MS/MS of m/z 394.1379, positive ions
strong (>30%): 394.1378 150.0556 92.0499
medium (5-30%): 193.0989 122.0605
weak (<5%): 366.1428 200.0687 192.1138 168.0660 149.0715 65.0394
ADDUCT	[M+H]+
CANDIDATE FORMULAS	C16H28ClN3O2S2 (-1.3 ppm), C19H18F3N3O3 (+1.5 ppm), C12H26F2N3O5PS (+1.9 ppm), C11H22F3N5O5S (+3.2 ppm); 139 CHNOPSFCl formulas within 10 ppm
FORMULA	C19H18F3N3O3
NAME	4-(3-methoxy-5-methylpyridine-2-carbonyl)-3-[4-(trifluoromethyl)phenyl]piperazin-2-one
SMILES	COc1cc(C)cnc1C(=O)N1CCNC(=O)C1c1ccc(C(F)(F)F)cc1
INSTRUMENT	Bruker timsTOF Pro 2
COLLISION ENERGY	20/40/60 eV combined
CCS	189.1
